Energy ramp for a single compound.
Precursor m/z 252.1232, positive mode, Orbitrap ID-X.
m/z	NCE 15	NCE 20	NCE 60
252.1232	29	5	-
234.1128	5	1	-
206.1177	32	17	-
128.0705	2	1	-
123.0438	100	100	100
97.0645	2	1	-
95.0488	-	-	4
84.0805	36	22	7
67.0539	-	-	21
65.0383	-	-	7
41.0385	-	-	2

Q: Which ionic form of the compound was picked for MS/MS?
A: [M+H]+
Q: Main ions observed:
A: 206.1177 C12H16NO2+, 123.0438 C7H7O2+, 84.0805 C5H10N+, 67.0539 C5H7+
Q: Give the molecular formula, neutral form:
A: C13H17NO4
Q: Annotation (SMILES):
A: Cc1cc(C)c(C(=O)N2CCCCC2C(=O)O)o1
